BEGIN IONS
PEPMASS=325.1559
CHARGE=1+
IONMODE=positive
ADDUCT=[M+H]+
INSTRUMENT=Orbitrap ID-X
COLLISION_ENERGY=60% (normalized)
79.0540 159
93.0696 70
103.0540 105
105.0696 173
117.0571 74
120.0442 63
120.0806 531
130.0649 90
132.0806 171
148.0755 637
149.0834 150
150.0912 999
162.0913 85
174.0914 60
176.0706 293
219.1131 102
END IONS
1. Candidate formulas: C16H21FN2O4 (+0.3 ppm), C16H27ClF2S (-1.2 ppm), C19H20N2O3 (+3.8 ppm), C19H20F4 (-4.6 ppm); 21 CHNOPSFCl formulas within 5 ppm
2. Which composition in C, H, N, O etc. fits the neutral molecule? C19H20N2O3
3. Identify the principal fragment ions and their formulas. 150.0912 C9H12NO+; 148.0755 C9H10NO+; 120.0806 C8H10N+
4. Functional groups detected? amide, benzene ring, pyridine
5. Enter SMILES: O=C(c1cc(=O)[nH]c2c1CCCC2)N1CCOc2ccccc2C1
